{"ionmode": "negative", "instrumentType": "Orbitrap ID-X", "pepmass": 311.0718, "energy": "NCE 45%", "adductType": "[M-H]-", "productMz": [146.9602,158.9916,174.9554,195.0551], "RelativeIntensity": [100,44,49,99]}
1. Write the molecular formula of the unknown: C14H12N6OS
